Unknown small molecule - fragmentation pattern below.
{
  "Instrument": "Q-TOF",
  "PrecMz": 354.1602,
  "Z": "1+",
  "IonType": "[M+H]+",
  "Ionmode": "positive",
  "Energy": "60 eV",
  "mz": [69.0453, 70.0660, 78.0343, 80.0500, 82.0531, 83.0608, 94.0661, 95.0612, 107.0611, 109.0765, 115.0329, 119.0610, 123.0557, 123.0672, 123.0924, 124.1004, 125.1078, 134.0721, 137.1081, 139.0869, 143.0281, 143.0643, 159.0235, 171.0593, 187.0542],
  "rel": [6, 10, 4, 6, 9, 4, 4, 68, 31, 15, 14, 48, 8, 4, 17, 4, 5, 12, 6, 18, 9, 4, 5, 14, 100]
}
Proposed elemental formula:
C15H23N5O3S
Which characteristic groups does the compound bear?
methoxy, sulfonamide, pyrrolidine, imidazole, pyrazole
Structure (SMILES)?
CCn1nc(C)c(S(=O)(=O)N2CC(OC)CC2c2ncc[nH]2)c1C
